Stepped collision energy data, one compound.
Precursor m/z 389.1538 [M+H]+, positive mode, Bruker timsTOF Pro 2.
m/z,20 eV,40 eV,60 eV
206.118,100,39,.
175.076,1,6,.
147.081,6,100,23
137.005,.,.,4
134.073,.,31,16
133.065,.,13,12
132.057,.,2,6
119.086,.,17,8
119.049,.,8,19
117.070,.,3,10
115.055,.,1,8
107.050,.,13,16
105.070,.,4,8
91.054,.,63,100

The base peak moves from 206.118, C12H16NO2+, at the lowest energy to 91.054, C7H7+, at the highest.
Assigned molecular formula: C20H24N2O4S
Tentative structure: CCC(NC(=O)c1cc2c(s1)CCOC2)c1ccccc1OCC(=O)NC
